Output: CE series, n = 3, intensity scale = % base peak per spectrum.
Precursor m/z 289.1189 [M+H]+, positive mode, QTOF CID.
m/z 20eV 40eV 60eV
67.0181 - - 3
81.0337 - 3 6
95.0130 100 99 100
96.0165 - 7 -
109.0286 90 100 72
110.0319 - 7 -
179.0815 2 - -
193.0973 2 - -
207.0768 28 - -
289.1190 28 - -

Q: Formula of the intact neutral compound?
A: C15H16N2O4
Q: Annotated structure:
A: Cc1ccoc1C(=O)N1CCN(C(=O)c2ccoc2)CC1
